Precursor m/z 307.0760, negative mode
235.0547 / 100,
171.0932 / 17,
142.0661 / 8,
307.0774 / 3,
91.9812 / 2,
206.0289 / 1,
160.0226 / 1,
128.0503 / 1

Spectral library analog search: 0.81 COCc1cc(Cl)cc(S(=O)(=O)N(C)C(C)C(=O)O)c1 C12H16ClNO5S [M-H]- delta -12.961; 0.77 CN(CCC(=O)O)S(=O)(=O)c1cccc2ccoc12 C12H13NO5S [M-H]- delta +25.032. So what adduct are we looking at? [M-H]-. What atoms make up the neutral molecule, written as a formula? C14H16N2O4S. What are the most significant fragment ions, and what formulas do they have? 235.0547 C11H11N2O2S-, 142.0661 C10H8N-. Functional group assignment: carboxylic acid; sulfonamide; benzene ring; pyridine. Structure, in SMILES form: Cc1ccc2cccnc2c1S(=O)(=O)N(C)CCC(=O)O. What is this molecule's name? 3-(N-methyl-7-methylquinoline-8-sulfonamido)propanoic acid. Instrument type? Bruker timsTOF Pro 2. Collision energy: 20/40/60 eV combined. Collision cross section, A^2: 166.9.
